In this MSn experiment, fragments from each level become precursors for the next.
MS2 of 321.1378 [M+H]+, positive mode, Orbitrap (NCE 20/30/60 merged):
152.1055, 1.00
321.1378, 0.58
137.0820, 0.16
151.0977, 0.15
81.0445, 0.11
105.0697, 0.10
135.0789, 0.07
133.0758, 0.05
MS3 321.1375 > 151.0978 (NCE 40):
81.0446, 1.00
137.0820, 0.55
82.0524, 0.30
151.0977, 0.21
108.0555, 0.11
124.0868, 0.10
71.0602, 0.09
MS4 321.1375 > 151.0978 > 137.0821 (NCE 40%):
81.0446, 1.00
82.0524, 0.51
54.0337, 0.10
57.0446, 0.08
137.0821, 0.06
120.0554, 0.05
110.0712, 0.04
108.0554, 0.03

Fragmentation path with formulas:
C15H21N4O2S+ -(C8H10O2S)-> C7H11N4+ -(CH2)-> C6H9N4+
- Based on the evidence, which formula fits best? C15H20N4O2S
- Identify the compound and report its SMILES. Cc1ccc(S(=O)(=O)NCc2ccnc(N(C)C)n2)cc1C
